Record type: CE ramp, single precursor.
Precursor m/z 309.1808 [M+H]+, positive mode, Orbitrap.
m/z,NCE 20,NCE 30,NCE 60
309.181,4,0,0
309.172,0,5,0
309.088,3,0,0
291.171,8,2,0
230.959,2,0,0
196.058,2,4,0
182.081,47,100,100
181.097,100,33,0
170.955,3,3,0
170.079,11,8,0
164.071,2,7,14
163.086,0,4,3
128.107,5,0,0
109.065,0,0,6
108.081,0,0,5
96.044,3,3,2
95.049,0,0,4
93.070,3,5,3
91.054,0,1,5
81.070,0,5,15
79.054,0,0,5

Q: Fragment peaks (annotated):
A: 181.097 C9H13N2O2+; 164.071 C9H10NO2+; 81.070 C6H9+
Q: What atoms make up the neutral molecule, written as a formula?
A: C16H24N2O4
Q: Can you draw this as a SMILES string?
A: CCc1[nH]c(=O)c(C(=O)NC2(CCO)CCOCC2)cc1C
